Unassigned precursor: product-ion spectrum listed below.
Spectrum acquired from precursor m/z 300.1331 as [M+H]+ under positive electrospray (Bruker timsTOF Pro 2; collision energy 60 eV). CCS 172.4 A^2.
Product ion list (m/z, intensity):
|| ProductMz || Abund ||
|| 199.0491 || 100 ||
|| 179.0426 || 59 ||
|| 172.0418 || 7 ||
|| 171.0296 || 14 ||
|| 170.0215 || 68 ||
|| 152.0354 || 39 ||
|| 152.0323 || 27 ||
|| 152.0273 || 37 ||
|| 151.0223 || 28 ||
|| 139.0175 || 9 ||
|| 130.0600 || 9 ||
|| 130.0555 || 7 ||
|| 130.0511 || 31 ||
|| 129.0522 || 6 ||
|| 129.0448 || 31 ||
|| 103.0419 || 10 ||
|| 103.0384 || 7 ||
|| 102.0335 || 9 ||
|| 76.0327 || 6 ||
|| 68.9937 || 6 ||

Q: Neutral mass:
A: 299.1245
Q: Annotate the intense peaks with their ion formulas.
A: 199.0491 C9H6F3N2+, 171.0296 C8H4F3N+, 170.0215 C8H3F3N+, 129.0448 C8H5N2+, 103.0419 C7H5N+, 102.0335 C7H4N+, 68.9937 CF3+
Q: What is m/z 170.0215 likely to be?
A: C8H3F3N+
Q: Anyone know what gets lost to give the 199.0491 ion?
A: C5H11NO
Q: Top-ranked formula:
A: C14H16F3N3O
Q: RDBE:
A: 7
Q: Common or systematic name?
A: N-tert-butyl-2-{[4-cyano-3-(trifluoromethyl)phenyl]amino}acetamide
Q: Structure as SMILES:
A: CC(C)(C)NC(=O)CNc1ccc(C#N)c(C(F)(F)F)c1
